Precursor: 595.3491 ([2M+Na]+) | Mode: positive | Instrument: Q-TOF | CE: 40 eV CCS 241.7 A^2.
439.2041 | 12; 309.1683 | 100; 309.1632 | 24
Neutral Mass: 286.1794
Formula: C16H22N4O
Fragments: 309.1683 C16H22N4NaO+
